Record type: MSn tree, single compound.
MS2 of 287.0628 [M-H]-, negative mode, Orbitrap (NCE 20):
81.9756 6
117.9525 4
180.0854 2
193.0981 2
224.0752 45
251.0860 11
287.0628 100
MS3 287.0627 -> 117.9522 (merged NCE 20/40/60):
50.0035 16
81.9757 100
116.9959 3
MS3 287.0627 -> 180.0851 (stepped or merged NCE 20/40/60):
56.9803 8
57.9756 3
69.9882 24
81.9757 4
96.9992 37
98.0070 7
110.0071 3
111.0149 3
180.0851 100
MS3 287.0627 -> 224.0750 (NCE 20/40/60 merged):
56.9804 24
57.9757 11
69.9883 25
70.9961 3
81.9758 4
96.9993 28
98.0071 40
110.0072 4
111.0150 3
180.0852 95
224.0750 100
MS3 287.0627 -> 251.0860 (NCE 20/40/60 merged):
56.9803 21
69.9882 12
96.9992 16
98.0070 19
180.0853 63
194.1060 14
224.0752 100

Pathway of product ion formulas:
C12H16ClN2O2S- -(C9H15NO2)-> C3HClNS-
C12H16ClN2O2S- -(CH2ClN)-> C11H14NO2S-
C12H16ClN2O2S- -(ClH)-> C12H15N2O2S-
{"formula": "C12H17ClN2O2S", "smiles": "CCC1(C(=O)O)CCN(Cc2ncc(Cl)s2)CC1"}
